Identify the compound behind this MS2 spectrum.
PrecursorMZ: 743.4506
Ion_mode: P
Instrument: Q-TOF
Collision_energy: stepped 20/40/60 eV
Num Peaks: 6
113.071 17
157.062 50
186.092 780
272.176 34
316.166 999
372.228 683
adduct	[2M+H]+
formula	C21H29N3O3
smiles	CCCn1cc(C(=O)N2CCN(C(=O)OC(C)(C)C)CC2)c2ccccc21
